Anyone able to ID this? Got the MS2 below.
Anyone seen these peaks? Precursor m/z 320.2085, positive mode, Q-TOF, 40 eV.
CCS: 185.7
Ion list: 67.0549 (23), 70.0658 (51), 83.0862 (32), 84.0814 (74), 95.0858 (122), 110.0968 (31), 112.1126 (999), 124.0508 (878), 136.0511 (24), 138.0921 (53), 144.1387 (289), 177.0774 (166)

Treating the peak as [M+H]+ leaves a neutral of 320.2085 - 1.0073 = 319.2012 Da.
Formula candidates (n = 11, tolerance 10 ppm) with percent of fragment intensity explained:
C16H25N5O2 +1.2 ppm, 100%
C11H26ClN9 +3.9 ppm, 98%
C14H24F3N5 +8.9 ppm, 98%
C16H30FNO2S +9.7 ppm, 93%
C16H25N5O2 accounts for m/z 138.0921 as C8H12NO+, something the runner-up C11H26ClN9 cannot do.
best_formula=C16H25N5O2 ppm_error=+1.2 rdbe=7
Peak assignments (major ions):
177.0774 C8H9N4O+, loss of C8H17NO
144.1387 C8H18NO+, loss of C8H8N4O
124.0508 C5H6N3O+, loss of C11H20N2O
112.1126 C7H14N+, loss of C9H12N4O2
95.0858 C7H11+, loss of C9H15N5O2
Our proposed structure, COCCC1CCN(C(=O)Nc2cc(C)n(CCC#N)n2)CC1, matches the formula C16H25N5O2.
